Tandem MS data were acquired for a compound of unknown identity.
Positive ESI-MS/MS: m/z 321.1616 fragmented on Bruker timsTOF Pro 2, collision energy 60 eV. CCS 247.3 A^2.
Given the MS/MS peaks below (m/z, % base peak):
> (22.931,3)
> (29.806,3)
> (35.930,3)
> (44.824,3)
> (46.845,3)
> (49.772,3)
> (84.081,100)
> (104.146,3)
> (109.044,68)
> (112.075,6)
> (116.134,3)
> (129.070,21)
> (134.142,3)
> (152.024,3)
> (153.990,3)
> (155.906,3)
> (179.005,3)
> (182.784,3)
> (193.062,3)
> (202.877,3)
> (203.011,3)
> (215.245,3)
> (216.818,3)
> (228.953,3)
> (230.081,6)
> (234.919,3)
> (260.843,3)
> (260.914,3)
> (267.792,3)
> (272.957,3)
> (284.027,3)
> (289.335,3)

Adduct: [M+H]+
Precursor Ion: C17H22FN2O3+
Formula: C17H21FN2O3
Rdbe: 8
Name: (3S)-1-{[(1r,3r)-3-(3-fluorophenyl)cyclobutyl]carbamoyl}piperidine-3-carboxylic acid
Smiles: O=C(O)C1CCCN(C(=O)NC2CC(c3cccc(F)c3)C2)C1
